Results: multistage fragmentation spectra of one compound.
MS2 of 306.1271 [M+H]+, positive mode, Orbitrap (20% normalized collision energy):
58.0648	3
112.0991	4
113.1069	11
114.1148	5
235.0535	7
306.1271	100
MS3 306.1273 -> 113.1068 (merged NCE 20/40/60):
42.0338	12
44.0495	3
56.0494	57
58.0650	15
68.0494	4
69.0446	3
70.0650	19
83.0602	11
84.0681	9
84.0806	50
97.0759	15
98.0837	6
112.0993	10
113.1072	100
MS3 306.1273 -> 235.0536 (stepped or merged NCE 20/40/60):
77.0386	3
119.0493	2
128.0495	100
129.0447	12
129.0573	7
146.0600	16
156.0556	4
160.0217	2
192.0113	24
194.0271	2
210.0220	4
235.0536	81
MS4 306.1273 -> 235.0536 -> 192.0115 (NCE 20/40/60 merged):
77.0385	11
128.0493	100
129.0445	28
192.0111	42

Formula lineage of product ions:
C15H20N3O2S+ -(C9H7NO2S)-> C6H13N2+
C15H20N3O2S+ -(C4H9N)-> C11H11N2O2S+ -(C2H5N)-> C9H6NO2S+
Formula: C15H19N3O2S
Smiles: CCN1CCN(S(=O)(=O)c2cccc3cccnc23)CC1
